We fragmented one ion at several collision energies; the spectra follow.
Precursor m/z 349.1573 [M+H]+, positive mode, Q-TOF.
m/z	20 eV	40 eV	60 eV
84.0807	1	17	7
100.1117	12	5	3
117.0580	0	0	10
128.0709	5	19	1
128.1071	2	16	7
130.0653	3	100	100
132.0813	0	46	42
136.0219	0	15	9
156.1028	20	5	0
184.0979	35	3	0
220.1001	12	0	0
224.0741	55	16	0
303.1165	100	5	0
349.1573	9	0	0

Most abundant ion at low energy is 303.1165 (C16H19N2O2S+); at high energy it is 130.0653 (C9H8N+).
Formula: C18H24N2O3S. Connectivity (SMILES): CCOC(=O)N1CCC(C(=O)N2CCCSc3ccccc32)CC1. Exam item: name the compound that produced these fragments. ethyl 4-(2,3,4,5-tetrahydro-1,5-benzothiazepine-5-carbonyl)piperidine-1-carboxylate.
